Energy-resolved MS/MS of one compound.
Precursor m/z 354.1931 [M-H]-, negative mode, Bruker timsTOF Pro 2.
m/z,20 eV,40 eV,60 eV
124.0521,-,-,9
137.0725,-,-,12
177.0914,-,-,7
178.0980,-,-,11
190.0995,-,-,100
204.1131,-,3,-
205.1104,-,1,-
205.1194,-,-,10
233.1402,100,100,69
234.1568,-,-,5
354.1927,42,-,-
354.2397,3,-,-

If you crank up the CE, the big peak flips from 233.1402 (C12H17N4O-) to 190.0995 (C10H12N3O-).
1. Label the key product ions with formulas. 233.1402 C12H17N4O-; 190.0995 C10H12N3O-; 178.0980 C9H12N3O-; 137.0725 C7H9N2O-
2. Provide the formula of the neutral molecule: C19H25N5O2
3. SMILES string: CCc1[nH]ccc1C(=O)N1CCC(c2cc(O)nc(N3CCCC3)n2)C1
